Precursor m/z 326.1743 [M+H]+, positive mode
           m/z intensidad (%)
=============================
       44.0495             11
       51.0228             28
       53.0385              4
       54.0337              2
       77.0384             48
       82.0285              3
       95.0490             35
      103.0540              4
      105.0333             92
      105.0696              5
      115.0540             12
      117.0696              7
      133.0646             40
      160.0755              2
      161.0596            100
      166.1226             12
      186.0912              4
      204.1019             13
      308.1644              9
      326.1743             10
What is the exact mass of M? 325.1678. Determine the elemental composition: C20H23NO3. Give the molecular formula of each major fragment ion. 204.1019 C12H14NO2+; 166.1226 C10H16NO+; 161.0596 C10H9O2+; 133.0646 C9H9O+; 115.0540 C9H7+; 105.0333 C7H5O+; 77.0384 C6H5+; 44.0495 C2H6N+. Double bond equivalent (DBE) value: 10. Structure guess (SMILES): Cc1cccc(C)c1OCCNC(=O)CCC(=O)c1ccccc1. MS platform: Orbitrap ID-X, MSn scans merged into one pseudo-MS2. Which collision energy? NCE 15/20/40/60 merged.
